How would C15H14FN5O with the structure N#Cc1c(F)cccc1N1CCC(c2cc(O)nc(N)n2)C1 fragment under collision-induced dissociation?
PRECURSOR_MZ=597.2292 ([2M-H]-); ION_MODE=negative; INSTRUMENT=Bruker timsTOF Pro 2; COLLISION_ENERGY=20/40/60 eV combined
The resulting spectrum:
W [<5%]:
135.036, 255.105
M [5-30%]:
256.089
S [>30%]:
298.111
Collision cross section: 264.8
